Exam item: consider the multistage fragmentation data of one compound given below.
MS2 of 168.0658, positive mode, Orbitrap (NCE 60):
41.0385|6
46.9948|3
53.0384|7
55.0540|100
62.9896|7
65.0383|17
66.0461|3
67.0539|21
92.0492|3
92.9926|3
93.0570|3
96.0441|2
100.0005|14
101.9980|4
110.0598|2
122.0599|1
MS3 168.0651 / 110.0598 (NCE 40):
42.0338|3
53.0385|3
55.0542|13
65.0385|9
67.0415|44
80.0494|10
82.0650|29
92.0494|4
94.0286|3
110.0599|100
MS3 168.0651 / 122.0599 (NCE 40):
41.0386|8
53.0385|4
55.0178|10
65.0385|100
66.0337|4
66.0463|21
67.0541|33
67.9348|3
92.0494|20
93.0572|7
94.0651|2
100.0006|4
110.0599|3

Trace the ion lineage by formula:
C8H10NO3+, minus C2H2O2 gives C6H8NO+
C8H10NO3+, minus CH2O2 gives C7H8NO+
Which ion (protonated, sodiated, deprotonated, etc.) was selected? [M+H]+. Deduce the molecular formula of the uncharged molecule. C8H9NO3. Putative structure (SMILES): O=C(O)c1coc(CC2CC2)n1. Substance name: 2-(cyclopropylmethyl)-1,3-oxazole-4-carboxylic acid.
